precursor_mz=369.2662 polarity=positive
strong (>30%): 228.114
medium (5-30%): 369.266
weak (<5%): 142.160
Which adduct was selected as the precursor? [M+H]+. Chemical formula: C22H32N4O. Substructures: urea, benzene ring, imidazole. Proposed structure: C1(N(C)C(=O)NCCc2nccn2Cc2ccccc2)CCC(C)(C)CC1. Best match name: 3-[2-(1-benzyl-1H-imidazol-2-yl)ethyl]-1-(4,4-dimethylcyclohexyl)-1-methylurea. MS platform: Bruker timsTOF Pro 2. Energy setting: 20 eV. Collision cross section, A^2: 202.2.
